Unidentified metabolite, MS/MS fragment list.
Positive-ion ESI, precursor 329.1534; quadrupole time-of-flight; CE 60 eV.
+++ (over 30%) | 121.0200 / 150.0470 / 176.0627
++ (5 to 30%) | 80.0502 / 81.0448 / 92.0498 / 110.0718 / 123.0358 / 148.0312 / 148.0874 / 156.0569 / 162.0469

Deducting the [M+H]+ adduct from the precursor gives 329.1534 - 1.0073 = 328.1461 Da.
Elemental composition C16H17FN6O (+4.1 ppm, RDBE 11), picked from 49 formulas within 10 ppm.
The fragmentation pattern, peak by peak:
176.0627 C9H7FN3+, loss of C7H11N3O
162.0469 C8H5FN3+, loss of C8H13N3O
150.0470 C7H5FN3+, loss of C9H13N3O
148.0874 C8H10N3+, loss of C8H8FN3O
148.0312 C7H3FN3+, loss of C9H15N3O
123.0358 C6H4FN2+, loss of C10H14N4O
121.0200 C6H2FN2+, loss of C10H16N4O
The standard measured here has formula C16H17FN6O and structure N#Cc1cnc(NCC2CCC(c3nc(C4CC4)n[nH]3)O2)c(F)c1.
